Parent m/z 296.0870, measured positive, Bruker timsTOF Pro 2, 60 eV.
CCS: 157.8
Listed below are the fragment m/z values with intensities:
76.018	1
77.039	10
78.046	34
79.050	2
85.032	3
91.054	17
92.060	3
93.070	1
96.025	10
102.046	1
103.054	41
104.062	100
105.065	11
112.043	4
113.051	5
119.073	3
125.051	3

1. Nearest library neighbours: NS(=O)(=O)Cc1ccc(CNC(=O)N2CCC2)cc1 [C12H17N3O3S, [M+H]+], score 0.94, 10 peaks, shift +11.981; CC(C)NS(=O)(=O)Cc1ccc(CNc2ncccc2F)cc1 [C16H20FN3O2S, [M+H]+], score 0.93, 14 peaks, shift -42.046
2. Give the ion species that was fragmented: [M+H]+
3. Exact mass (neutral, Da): 295.0791
4. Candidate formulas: C10H15F2N3O3S (-1.7 ppm), C13H14FN3O2S (+2.2 ppm), C11H16F2NO4P (+4.1 ppm), C15H15ClFNO2 (+7.4 ppm); 40 CHNOPSFCl formulas within 10 ppm
5. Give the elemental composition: C13H14FN3O2S
6. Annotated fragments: 113.051 C5H6FN2+, 103.054 C8H7+, 96.025 C5H3FN+, 91.054 C7H7+, 77.039 C6H5+
7. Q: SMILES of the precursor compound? c1cc(CS(N)(=O)=O)ccc1CNc1ncccc1F
8. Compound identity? (4-{[(3-fluoropyridin-2-yl)amino]methyl}phenyl)methanesulfonamide
